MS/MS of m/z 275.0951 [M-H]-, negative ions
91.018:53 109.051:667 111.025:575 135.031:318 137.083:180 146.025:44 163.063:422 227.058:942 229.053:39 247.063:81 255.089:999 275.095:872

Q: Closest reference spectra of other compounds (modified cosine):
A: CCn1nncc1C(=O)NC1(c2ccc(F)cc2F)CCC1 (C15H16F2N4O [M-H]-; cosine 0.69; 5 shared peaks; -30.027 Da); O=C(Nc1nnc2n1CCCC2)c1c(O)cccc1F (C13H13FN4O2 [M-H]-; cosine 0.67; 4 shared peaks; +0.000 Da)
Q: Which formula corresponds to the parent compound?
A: C13H13FN4O2
Q: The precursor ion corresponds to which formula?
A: C13H12FN4O2-
Q: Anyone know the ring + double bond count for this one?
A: 9
Q: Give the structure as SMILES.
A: O=C(Nc1n[nH]c(C2CCC2)n1)c1ccc(O)cc1F
Q: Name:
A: N-(5-cyclobutyl-1H-1,2,4-triazol-3-yl)-2-fluoro-4-hydroxybenzamide
Q: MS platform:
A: Bruker timsTOF Pro 2
Q: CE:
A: stepped 20/40/60 eV
Q: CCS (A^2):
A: 174.7
